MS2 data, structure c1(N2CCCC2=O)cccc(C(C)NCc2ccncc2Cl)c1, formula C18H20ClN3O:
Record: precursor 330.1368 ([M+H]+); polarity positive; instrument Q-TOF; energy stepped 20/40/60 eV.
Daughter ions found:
"mz","INTENSITY","assignment"
"114.011","3","C5H5ClN+"
"118.066","4","C8H8N+"
"120.081","5","C8H10N+"
"130.066","4","C9H8N+"
"132.081","9","C9H10N+"
"143.037","12","C6H8ClN2+"
"144.081","4","C10H10N+"
"145.088","3","C10H11N+"
"170.097","16","C12H12N+"
"188.108","100","C12H14NO+"
"330.135","2","C18H21ClN3O+"
